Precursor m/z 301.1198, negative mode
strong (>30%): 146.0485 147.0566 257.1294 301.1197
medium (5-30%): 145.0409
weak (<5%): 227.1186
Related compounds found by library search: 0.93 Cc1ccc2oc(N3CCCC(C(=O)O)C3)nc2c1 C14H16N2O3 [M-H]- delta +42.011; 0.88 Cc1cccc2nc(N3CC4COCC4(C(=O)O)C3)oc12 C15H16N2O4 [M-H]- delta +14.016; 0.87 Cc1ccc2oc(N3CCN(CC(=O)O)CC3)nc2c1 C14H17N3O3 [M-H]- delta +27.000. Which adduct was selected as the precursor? [M-H]-. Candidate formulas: C9H18N8O2S (-0.9 ppm), C16H18N2O4 (+1.4 ppm), C8H22N4O6S (+3.5 ppm), C13H22N2O4S (-9.8 ppm); 41 CHNOPSFCl formulas within 10 ppm. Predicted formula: C16H18N2O4. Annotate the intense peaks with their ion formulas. 257.1294 C15H17N2O2-; 227.1186 C14H15N2O-; 147.0566 C8H7N2O-; 146.0485 C8H6N2O-; 145.0409 C8H5N2O-. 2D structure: Cc1ccc2oc(N3CC4COCCC4(C(=O)O)C3)nc2c1. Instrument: Bruker timsTOF Pro 2. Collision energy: 20/40/60 eV combined. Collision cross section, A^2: 188.9.
